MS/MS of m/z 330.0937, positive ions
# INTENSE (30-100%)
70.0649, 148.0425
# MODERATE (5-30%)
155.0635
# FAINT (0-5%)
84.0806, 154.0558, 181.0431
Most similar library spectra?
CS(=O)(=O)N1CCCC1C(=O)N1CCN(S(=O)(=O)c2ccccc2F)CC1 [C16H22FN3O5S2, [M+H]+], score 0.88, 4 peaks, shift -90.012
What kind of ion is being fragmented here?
[M+H]+
Computed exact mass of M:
329.0868
Which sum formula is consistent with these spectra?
C13H19N3O3S2
Peak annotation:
155.0635 C7H11N2S+, 148.0425 C5H10NO2S+, 70.0649 C4H8N+
Best-matching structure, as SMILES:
CS(=O)(=O)N1CCCC1C(=O)Nc1nc2c(s1)CCCC2
Instrument:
Orbitrap ID-X
Energy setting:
NCE 60
